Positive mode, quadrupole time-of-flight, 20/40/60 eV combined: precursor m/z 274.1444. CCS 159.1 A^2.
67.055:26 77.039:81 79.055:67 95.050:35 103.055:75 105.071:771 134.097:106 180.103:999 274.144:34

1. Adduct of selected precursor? [M+H]+
2. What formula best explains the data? C16H19NO3
3. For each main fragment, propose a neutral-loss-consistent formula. 180.103 C10H14NO2+, 134.097 C9H12N+, 105.071 C8H9+, 103.055 C8H7+, 77.039 C6H5+
4. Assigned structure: O=C(O)CN(CCc1ccccc1)C(=O)C1CC=CC1
5. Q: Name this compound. 2-[1-(cyclopent-3-en-1-yl)-N-(2-phenylethyl)formamido]acetic acid
